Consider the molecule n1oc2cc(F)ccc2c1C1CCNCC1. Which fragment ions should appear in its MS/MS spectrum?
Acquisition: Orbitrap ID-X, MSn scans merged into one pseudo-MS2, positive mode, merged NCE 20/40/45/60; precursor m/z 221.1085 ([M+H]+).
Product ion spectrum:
short (below 5%) | 42.0337, 51.0229, 53.0385, 67.0540, 79.0415, 93.0571, 96.0805, 98.0398, 219.0927
medium (5-30%) | 55.0540, 56.0492, 80.0493, 82.0648, 84.0804, 95.0727, 178.0662
tall (above 30% of base peak) | 94.0649, 221.1085
